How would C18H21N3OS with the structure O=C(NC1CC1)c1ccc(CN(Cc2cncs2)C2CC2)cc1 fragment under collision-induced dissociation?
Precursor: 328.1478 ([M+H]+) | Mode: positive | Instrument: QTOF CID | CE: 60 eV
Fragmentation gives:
90.047 | 1000; 98.006 | 854; 117.062 | 422; 118.042 | 506; 127.055 | 303; 128.062 | 745; 129.070 | 478; 130.066 | 442
